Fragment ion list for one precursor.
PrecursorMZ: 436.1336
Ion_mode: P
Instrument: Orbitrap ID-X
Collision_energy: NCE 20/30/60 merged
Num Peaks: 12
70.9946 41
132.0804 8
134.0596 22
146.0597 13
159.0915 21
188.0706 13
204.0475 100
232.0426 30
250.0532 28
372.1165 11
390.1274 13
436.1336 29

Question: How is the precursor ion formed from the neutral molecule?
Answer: [M+H]+
Question: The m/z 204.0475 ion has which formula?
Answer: C11H10NOS+
Question: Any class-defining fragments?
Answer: 159.0915 = tryptophan immonium
Question: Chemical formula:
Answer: C23H21N3O4S
Question: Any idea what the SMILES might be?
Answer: COc1ccc(-c2nc(CC(=O)NC(Cc3c[nH]c4ccccc34)C(=O)O)cs2)cc1
